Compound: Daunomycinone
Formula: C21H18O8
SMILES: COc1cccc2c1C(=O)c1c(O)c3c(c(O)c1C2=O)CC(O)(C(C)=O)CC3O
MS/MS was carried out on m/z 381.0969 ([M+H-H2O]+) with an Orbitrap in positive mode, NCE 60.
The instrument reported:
m/z 43.0176:97 (C2H3O+); 121.0643:122 (C8H9O+); 135.0436:135 (C8H7O2+); 173.0232:224 (C10H5O3+); 217.0138:41 (C11H5O5+); 218.0206:123 (C11H6O5+); 233.0446:104 (C12H9O5+); 247.0756:84; 277.0494:41 (C17H9O4+); 289.0508:43 (C18H9O4+); 305.0451:121 (C18H9O5+); 306.0526:999 (C18H10O5+); 321.0761:101 (C19H13O5+); 333.0396:129 (C19H9O6+); 348.0619:81 (C20H12O6+).
